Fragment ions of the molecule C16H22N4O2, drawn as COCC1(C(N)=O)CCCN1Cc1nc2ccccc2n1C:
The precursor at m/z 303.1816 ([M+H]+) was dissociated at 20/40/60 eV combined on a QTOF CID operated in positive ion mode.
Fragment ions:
faint, below 5%	77.0395 / 92.0502 / 103.0422 / 118.0657 / 128.0501 / 133.0767 / 139.0871 / 226.1347 / 286.1562
moderate, 5-30%	82.0658 / 171.1136
intense, above 30% of base peak	114.0920 / 145.0769 / 258.1612 / 303.1826
